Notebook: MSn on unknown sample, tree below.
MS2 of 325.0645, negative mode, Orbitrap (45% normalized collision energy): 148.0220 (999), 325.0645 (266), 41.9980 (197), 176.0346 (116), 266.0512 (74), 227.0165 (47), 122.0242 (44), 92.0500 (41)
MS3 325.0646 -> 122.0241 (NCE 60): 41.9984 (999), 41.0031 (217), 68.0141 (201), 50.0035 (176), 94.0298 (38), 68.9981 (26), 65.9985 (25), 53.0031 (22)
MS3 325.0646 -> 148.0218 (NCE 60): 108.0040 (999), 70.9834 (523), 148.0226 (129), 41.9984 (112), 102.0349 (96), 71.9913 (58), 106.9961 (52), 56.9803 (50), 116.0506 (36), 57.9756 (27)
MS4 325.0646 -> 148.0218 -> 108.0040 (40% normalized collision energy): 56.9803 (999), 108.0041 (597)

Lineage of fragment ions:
C17H13N2O3S- -(C9H7NO3)-> C8H6NS- -(C2H2N)-> C6H4S-
Adduct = [M-H]-
Formula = C17H14N2O3S
Name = 4-[[(2-methyl-1,3-benzothiazol-6-yl)-oxomethyl]amino]benzoic acid methyl ester
Smiles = COC(=O)c1ccc(NC(=O)c2ccc3nc(C)sc3c2)cc1
